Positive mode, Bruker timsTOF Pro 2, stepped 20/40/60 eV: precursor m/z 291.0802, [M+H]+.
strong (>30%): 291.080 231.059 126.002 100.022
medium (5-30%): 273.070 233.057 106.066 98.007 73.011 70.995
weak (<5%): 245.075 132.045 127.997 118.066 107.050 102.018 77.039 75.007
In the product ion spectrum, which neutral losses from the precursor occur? H2O (water) to 273.070, C2H4O2 (acetic acid) to 231.059
Molecular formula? C14H14N2O3S
Please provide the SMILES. c1cc(CCC(=O)O)ccc1NC(=O)c1scnc1C
